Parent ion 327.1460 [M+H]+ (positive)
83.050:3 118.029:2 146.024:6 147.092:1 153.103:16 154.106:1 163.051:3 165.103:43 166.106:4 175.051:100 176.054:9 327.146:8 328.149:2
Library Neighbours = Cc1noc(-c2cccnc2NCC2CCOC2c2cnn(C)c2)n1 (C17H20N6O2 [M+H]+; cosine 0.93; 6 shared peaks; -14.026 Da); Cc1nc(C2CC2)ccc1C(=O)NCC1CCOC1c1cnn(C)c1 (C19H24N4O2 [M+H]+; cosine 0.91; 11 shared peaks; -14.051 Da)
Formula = C17H18N4O3
Fragments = 175.051 C9H7N2O2+, 165.103 C9H13N2O+, 153.103 C8H13N2O+, 146.024 C8H4NO2+
Smiles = Cn1nccc1C1OCCC1CNC(=O)c1nccc2occc12
Instrument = Bruker timsTOF Pro 2
Collision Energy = 20 eV
Ccs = 173.5
